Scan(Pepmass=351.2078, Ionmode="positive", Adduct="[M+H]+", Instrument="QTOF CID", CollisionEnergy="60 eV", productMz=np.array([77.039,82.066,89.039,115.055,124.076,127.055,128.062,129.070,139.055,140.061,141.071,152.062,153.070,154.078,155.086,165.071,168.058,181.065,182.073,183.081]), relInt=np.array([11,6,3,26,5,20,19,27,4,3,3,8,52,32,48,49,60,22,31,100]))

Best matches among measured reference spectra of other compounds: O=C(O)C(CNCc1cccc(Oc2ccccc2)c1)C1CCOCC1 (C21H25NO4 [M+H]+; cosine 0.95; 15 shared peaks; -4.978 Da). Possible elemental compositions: C16H32Cl2N4 (+0.3 ppm), C22H26N2O2 (+3.1 ppm), C19H27F5 (-7.9 ppm); 32 CHNOPSFCl formulas within 10 ppm. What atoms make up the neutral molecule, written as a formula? C22H26N2O2. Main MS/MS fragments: 183.081 C13H11O+; 168.058 C12H8O+; 153.070 C12H9+. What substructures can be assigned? lactam; tertiary amine; benzene ring; piperidine. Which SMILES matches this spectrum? O=C1CCCN1C1CCN(Cc2cccc(Oc3ccccc3)c2)CC1.
